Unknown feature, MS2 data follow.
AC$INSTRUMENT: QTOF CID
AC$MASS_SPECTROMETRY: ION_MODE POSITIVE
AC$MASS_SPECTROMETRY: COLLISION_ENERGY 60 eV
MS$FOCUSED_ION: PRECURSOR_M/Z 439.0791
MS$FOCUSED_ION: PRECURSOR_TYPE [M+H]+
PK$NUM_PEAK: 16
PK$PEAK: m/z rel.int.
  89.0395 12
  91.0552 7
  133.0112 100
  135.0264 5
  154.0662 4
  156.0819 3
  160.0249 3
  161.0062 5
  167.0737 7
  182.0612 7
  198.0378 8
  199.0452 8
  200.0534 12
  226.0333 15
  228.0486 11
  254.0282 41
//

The [M+H]+ assignment implies a neutral mass of 439.0791 - 1.0073 = 438.0718 Da.
Formula: C22H18N2O4S2, +2.3 ppm, RDBE 15 (one of 350 candidates at 10 ppm).
MS2 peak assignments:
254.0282 C14H8NO2S+, loss of C8H11NO2S
228.0486 C13H10NOS+, loss of C9H9NO3S
226.0333 C13H8NOS+, loss of C9H11NO3S
200.0534 C12H10NS+, loss of C10H9NO4S
198.0378 C12H8NS+, loss of C10H11NO4S
133.0112 C8H5S+, loss of C14H14N2O4S
89.0395 C7H5+, loss of C15H14N2O4S2
Observed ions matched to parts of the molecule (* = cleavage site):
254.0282 *C(=O)c1sc(-c2ccco2)nc1-c1ccccc1
228.0486 *c1sc(-c2ccco2)nc1-c1ccccc1
226.0333 *c1sc(-c2ccco2)nc1-c1ccccc1
89.0395 *c1ccc(C)c(*)c1
So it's Cc1ccc(S(C)(=O)=O)cc1NC(=O)c1sc(-c2ccco2)nc1-c1ccccc1, which fits C22H18N2O4S2.
